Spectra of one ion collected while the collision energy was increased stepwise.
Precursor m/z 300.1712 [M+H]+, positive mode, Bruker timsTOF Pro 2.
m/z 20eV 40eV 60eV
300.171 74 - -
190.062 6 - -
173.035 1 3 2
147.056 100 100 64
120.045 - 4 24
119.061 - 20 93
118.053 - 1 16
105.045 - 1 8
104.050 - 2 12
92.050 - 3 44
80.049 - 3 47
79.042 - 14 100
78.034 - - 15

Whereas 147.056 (C8H7N2O+) is the most intense fragment under gentle conditions, 79.042 (C5H5N+) prevails under harsh ones.
Formula: C17H21N3O2
Smiles: CC1(C)CCC(NC(=O)c2cc(-c3ccncc3)on2)CC1
